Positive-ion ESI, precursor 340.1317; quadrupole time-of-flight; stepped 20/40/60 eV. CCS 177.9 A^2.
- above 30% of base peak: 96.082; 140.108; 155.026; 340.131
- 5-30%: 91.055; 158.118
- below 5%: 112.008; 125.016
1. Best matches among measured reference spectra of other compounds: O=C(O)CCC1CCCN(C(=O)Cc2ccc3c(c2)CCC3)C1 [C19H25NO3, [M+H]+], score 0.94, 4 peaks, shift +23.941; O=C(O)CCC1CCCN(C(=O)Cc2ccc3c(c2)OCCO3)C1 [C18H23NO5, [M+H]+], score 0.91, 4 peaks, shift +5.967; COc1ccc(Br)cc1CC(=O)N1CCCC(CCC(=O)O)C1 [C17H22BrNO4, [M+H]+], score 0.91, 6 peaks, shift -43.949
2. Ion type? [M+H]+
3. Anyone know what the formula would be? C17H22ClNO4
4. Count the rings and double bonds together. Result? 7
5. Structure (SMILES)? COc1ccc(CC(=O)N2CCCC(CCC(=O)O)C2)c(Cl)c1
